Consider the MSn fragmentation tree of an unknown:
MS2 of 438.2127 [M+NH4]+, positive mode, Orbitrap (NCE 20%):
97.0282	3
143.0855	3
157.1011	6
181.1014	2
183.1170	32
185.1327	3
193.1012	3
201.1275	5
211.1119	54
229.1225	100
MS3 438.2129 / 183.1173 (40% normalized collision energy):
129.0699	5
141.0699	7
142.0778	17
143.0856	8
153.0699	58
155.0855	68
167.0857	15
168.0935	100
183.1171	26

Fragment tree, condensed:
C22H32NO8+, minus C8H17NO8 gives C14H15+
1. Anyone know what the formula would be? C22H28O8
2. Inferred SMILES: C=C1C(=O)OC2C=C(C)C(OC(C)=O)CC=C(C)CC(OC(=O)C(=CCO)CO)C12
